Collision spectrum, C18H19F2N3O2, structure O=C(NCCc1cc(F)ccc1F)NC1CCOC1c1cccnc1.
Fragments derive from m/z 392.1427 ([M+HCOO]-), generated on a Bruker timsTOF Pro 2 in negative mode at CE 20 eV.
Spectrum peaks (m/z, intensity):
206.0939 = 100 "C10H12N3O2-", 346.1369 = 32 "C18H18F2N3O2-", 392.1444 = 11
CCS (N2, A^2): 189.3
